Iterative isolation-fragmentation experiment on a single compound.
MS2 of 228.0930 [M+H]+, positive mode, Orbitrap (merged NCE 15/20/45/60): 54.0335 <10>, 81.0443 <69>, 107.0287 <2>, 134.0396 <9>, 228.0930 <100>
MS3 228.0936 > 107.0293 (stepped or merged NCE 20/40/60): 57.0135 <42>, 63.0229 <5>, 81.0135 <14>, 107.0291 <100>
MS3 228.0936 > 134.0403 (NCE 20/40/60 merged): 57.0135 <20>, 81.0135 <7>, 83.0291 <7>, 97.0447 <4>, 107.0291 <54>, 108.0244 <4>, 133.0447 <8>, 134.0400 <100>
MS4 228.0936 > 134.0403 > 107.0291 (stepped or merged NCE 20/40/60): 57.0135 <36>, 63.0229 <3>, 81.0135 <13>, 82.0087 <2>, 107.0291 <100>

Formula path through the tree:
C13H11FN3+ -(C6H7N3)-> C7H4F+
C13H11FN3+ -(C5H6N2)-> C8H5FN+ -(CHN)-> C7H4F+
1. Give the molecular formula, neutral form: C13H10FN3
2. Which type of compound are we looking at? Benzene and substituted derivatives / Benzonitriles
3. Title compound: osilodrostat
4. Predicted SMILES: N#Cc1ccc(C2CCc3cncn32)c(F)c1
